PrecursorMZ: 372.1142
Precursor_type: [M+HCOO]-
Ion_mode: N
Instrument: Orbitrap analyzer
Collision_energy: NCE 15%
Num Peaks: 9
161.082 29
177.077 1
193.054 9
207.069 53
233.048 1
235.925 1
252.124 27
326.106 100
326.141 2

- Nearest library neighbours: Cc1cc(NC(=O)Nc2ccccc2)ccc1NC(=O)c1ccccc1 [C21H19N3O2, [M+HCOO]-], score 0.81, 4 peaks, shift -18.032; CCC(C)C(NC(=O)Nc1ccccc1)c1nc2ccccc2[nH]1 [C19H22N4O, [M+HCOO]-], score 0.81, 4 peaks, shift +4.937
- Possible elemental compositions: C16H23ClNO2P (+1.5 ppm), C11H21NO10 (-1.7 ppm), C16H17N5OS (+1.9 ppm), C15H22ClN3OS (-3.7 ppm); 22 CHNOPSFCl formulas within 5 ppm
- Which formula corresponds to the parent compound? C16H17N5OS
- Elemental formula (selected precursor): C17H18N5O3S-
- Structure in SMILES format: CC(C)c1nnc2ccc(SCC(=O)Nc3ccccc3)nn12
